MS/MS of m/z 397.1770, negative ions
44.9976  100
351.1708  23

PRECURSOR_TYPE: [M+HCOO]-
Monoisotopic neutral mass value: 352.1787
Anyone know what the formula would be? C21H24N2O3
Fragment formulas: 351.1708 C21H23N2O3-
Can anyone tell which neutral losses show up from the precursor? CH2O2 (formic acid from the adduct) to 351.1708
Canonical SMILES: COc1ccc(N2CC(CNC(=O)c3ccc(C)c(C)c3)CC2=O)cc1
Which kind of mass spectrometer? Orbitrap ID-X
CE: NCE 15
